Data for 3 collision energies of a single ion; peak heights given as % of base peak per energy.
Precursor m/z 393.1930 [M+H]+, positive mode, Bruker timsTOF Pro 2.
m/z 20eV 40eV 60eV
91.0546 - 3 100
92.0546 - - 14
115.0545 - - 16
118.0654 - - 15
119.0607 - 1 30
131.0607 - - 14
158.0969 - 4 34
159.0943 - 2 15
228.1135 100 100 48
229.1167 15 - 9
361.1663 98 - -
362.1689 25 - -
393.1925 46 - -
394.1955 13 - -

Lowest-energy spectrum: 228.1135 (C13H14N3O+) on top. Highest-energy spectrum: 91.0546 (C7H7+) on top.
Formula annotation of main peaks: 361.1663 C21H21N4O2+; 228.1135 C13H14N3O+; 118.0654 C8H8N+; 91.0546 C7H7+. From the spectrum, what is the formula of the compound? C22H24N4O3. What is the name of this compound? methyl 2-(2-{5-methyl-1-[2-(propan-2-yl)phenyl]-1H-1,2,4-triazole-3-amido}phenyl)acetate. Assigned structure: COC(=O)Cc1ccccc1NC(=O)c1nc(C)n(-c2ccccc2C(C)C)n1.
